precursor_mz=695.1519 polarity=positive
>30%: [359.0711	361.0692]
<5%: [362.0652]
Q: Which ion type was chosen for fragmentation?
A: [2M+Na]+
Q: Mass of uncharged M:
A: 336.0812
Q: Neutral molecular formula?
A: C15H17ClN4OS
Q: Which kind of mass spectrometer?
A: Bruker timsTOF Pro 2
Q: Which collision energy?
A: 60 eV
Q: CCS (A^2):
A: 262.0
